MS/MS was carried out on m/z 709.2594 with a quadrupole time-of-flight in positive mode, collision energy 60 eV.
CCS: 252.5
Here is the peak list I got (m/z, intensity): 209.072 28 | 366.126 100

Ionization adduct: [2M+Na]+. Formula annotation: C18H21N3O2S. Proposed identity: N-(cyclopropylmethyl)-3-(6-methyl-1H-indole-2-carbonyl)-1,3-thiazolidine-4-carboxamide. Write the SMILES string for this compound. Cc1ccc2cc(C(=O)N3CSCC3C(=O)NCC3CC3)[nH]c2c1.
